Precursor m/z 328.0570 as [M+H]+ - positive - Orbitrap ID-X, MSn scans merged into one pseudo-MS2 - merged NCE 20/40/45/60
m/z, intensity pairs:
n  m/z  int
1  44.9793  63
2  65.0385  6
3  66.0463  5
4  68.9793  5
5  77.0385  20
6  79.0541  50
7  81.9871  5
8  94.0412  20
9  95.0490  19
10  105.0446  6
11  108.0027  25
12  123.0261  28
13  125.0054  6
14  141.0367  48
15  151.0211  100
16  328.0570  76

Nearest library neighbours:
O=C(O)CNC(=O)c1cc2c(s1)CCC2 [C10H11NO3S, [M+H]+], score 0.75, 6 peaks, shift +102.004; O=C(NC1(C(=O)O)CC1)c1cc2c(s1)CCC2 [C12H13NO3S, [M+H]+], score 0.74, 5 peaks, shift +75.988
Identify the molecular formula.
C16H13N3OS2
Name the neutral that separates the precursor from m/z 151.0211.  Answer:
C8H7N3S
Degree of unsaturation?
12
Tentative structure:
CSc1cccc(C(=O)Nc2nc(-c3ccccn3)cs2)c1
